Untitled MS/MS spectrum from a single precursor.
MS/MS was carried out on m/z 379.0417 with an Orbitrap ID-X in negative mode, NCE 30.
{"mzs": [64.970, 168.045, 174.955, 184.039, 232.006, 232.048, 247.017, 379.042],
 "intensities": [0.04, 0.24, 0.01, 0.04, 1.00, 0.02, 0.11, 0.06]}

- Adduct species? [M-H]-
- Neutral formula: C16H16N2O5S2
- Structural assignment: CSCCC(NS(=O)(=O)c1ccc2c3c(cccc13)C(=O)N2)C(=O)O
